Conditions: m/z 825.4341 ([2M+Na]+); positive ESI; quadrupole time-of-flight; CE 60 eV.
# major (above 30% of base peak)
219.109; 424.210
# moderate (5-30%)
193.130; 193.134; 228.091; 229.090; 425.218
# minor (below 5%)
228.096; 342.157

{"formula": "C21H28FN5O2", "precursor_ion": "C42H56F2N10NaO4+", "fragments": "228.091 C11H12FN3Na+", "smiles": "C(CNC(=O)NC(c1cccc(F)c1)c1nccn1C)CN1CCCCCC1=O"}
